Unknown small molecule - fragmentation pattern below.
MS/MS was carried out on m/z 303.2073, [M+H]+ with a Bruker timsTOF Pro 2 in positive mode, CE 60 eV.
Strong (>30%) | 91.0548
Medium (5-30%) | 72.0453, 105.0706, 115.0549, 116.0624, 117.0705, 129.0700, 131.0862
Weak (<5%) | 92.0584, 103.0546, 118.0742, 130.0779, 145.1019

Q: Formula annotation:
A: C18H26N2O2
Q: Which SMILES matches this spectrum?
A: CCC(c1ccccc1)C1CCCN1C(=O)CCNC(C)=O
